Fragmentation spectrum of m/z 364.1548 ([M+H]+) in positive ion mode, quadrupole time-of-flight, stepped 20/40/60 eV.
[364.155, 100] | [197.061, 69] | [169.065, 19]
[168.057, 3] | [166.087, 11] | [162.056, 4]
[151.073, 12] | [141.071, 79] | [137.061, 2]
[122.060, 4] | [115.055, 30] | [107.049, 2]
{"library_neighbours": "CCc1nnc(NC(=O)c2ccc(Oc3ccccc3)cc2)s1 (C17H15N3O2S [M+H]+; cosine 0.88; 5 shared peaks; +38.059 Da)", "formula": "C22H21NO4", "groups": "amide, methoxy, benzene ring", "smiles": "COc1cc(C)c(NC(=O)c2cccc(Oc3ccccc3)c2)cc1OC"}
